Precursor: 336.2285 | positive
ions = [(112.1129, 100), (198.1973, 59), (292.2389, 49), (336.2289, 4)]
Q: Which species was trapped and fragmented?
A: [M+H]+
Q: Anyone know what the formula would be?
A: C18H29N3O3
Q: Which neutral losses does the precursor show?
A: CO2 (carbon dioxide) to 292.2389
Q: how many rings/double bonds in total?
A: 6
Q: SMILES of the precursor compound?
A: C1C=CCC1(C(=O)O)C(=O)N1CCN(CC2CCCCN2C)CC1
Q: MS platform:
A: Bruker timsTOF Pro 2
Q: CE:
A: stepped 20/40/60 eV
Q: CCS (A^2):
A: 171.8
